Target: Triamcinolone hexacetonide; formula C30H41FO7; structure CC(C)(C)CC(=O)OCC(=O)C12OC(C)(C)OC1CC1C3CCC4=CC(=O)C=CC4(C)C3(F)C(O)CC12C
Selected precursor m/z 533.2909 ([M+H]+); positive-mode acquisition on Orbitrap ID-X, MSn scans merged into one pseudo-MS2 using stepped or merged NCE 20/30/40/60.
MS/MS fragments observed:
Dominant, over 30%: 57.070	99.080	71.085. Intermediate, 5 to 30%: 415.213	147.080	321.149	339.160	397.203	171.081	213.128	293.154	121.065	223.113	311.165	263.143. Minor, up to 5%: 41.039	43.054	357.171	159.080	225.128.
